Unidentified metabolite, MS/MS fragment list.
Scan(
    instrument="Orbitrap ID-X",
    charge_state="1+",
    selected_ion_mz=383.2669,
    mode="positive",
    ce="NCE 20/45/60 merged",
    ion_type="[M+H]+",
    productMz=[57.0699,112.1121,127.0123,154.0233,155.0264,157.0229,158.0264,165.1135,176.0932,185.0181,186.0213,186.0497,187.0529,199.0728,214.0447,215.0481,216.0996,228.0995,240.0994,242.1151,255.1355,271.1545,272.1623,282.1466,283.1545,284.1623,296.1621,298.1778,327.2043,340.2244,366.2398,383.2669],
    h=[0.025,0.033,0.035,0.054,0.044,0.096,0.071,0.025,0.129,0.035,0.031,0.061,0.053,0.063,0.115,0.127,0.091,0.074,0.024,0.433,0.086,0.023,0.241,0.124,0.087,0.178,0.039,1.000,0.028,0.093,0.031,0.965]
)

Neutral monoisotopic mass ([M+H]+): 383.2669 - 1.0073 = 382.2596 Da
Against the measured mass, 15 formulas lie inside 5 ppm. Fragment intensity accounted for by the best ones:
C17H39N2O5P -0.1 ppm, 72%
C22H33F3N2 +0.1 ppm, 75%
C20H30N8 +0.7 ppm, 80%
Only C20H30N8 explains m/z 176.0932, assigning it to C8H10N5+; C22H33F3N2 does not.
C20H30N8 was retained as the molecular formula: +0.7 ppm, RDBE 10, best fragment agreement.
Interpretation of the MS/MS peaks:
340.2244 C18H26N7+, loss of C2H5N
298.1778 C15H20N7+, loss of C5H11N
284.1623 C14H18N7+, loss of C6H13N
283.1545 C14H17N7+, loss of C6H14N
282.1466 C14H16N7+, loss of C6H15N
272.1623 C13H18N7+, loss of C7H13N
255.1355 C13H15N6+, loss of C7H16N2
242.1151 C11H12N7+, loss of C9H19N
176.0932 C8H10N5+, loss of C12H21N3
Which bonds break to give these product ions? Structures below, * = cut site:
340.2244 *C(CN(*)c1nc(Nc2cc(C(C)(C)C)[nH]n2)c2cc[nH]c2n1)C(C)C
272.1623 *N(*)c1nc(Nc2cc(C(C)(C)C)[nH]n2)c2cc[nH]c2n1
255.1355 *c1nc(Nc2cc(C(C)(C)C)[nH]n2)c2cc[nH]c2n1
Record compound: spastazoline [C20H30N8] CC(C)C1CN(c2nc(Nc3cc(C(C)(C)C)[nH]n3)c3cc[nH]c3n2)CCN1
